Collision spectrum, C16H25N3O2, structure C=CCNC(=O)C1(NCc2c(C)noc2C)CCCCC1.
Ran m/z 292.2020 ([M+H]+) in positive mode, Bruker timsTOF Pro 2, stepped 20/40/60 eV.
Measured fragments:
- above 30% of base peak: 110.0602,98.0966,68.0495,183.1498
- 5-30%: 166.1226
- below 5%: 207.1497,81.0698
